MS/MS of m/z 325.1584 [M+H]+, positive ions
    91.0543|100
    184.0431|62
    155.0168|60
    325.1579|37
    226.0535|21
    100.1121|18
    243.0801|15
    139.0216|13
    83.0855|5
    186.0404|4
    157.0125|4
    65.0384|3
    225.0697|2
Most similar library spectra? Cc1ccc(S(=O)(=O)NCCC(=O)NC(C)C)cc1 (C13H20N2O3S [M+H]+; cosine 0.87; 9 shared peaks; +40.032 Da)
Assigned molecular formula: C16H24N2O3S
double_bond_equivalents: 6
Proposed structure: Cc1ccc(S(=O)(=O)NCCC(=O)NC2CCCCC2)cc1
Compound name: N-cyclohexyl-3-(4-methylbenzenesulfonamido)propanamide
MS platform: Bruker timsTOF Pro 2
CE: 20/40/60 eV combined
Collision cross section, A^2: 181.6
